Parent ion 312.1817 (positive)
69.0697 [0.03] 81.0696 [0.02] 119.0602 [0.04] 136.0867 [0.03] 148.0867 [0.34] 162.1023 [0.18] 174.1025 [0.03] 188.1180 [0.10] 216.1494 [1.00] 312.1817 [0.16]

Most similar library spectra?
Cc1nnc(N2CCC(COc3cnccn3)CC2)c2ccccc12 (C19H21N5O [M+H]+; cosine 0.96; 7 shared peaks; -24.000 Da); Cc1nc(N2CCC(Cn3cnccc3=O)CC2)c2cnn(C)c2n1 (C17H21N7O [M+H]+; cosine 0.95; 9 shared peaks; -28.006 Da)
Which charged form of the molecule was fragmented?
[M+H]+
Proposed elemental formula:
C17H21N5O
Unsaturation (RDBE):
10
What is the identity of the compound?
2-cyclopropyl-4-{4-[(pyrazin-2-yloxy)methyl]piperidin-1-yl}pyrimidine
Report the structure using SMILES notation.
c1cnc(OCC2CCN(c3ccnc(C4CC4)n3)CC2)cn1
MS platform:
Orbitrap ID-X
Energy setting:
NCE 45
